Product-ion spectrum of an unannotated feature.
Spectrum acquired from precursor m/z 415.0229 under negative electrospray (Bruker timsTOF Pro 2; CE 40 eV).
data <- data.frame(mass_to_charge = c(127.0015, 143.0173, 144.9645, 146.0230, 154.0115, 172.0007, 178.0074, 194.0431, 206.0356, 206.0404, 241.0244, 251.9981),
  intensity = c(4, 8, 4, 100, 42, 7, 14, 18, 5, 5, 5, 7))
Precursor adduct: [M-H]-
Neutral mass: 416.0306
Can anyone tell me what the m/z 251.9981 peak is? C12H8Cl2NO-
Seeing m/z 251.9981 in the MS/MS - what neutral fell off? C6H4F3NO
Which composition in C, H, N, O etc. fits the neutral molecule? C18H13Cl2F3N2O2
Molecular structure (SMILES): C(=O)(c1cc(Cl)ccc1Cl)N1CCCC1C(=O)Nc1ccc(F)c(F)c1F
